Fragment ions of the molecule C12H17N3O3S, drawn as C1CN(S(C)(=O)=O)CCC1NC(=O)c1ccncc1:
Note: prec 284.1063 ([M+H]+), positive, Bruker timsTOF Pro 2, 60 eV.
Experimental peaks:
strong (>30%): 79.042 [C5H5N+] 80.049 [C5H6N+] 82.065 [C5H8N+] 93.057 [C6H7N+] 123.056 [C6H7N2O+]
medium (5-30%): 67.041 [C4H5N+] 78.034 [C5H4N+] 84.081 [C5H10N+] 92.050 [C6H6N+] 94.065 [C6H8N+] 95.061 [C5H7N2+] 105.045 [C6H5N2+] 106.065 118.066 120.082 121.077 [C7H9N2+] 147.055 [C8H7N2O+] 161.071 [C9H9N2O+]
weak (<5%): 96.044 [C5H6NO+] 119.060 [C7H7N2+]
Collision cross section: 164.6
